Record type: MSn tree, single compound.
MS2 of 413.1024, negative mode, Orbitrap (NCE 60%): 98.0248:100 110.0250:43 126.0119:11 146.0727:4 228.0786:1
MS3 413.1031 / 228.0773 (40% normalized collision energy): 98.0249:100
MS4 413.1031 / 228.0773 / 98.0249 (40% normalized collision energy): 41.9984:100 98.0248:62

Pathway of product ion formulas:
C20H18ClN4O4-, minus C8H8ClNO2 gives C12H10N3O2-, minus C8H6N2 gives C4H4NO2-
- How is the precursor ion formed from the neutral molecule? [M+HCOO]-
- Assigned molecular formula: C19H17ClN4O2
- Annotated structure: C1C(C(=O)NCc2nc3ccccc3[nH]2)CC(=O)N1c1ccc(Cl)cc1
- Identify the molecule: N-[(1H-1,3-benzodiazol-2-yl)methyl]-1-(4-chlorophenyl)-5-oxopyrrolidine-3-carboxamide
